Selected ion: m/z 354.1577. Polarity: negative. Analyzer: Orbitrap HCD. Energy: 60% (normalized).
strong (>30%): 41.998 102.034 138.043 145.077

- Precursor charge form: [M-H]-
- Predicted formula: C18H21N5O3
- Suggested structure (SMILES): CN1C(=O)NC2(CCN(C(=O)c3cc(C#N)cc(N(C)C)c3)CC2)C1=O
